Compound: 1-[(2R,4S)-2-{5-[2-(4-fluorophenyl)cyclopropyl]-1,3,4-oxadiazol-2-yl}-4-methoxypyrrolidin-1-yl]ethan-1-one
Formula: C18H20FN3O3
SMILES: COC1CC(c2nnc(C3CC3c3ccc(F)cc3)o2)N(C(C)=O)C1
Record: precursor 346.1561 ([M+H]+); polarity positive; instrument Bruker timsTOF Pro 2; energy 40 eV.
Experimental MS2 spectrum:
68.050:35[C4H6N+] 100.076:100[C5H10NO+] 142.087:2[C7H12NO2+] 160.056:4 205.078:9[C11H10FN2O+]
CCS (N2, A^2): 187.1
